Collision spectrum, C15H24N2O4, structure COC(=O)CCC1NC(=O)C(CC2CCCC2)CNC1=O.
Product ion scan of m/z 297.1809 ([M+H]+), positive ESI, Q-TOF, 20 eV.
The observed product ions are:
Strong | 137.098 / 265.155
Medium | 182.119 / 237.164
Ion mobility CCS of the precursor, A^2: 170.3
